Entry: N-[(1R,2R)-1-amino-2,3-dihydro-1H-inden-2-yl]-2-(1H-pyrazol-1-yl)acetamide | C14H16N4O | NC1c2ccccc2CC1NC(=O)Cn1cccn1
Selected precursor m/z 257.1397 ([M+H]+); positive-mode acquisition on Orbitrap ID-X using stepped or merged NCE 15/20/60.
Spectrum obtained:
# Mass,relative abundance
53.038,54
54.034,44
81.044,656
115.054,43
116.062,23
117.070,29
128.062,66
129.070,84
130.065,35
131.073,34
132.081,67
144.081,64
145.064,22
222.103,135
239.129,25
240.113,1000
